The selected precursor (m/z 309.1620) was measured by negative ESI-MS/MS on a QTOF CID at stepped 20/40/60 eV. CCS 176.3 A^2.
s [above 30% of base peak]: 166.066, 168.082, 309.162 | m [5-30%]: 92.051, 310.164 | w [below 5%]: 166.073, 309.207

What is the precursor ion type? [M-H]-
What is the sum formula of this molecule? C19H22N2O2
Structural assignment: O=C(NCCC1CCCO1)c1ccccc1Nc1ccccc1
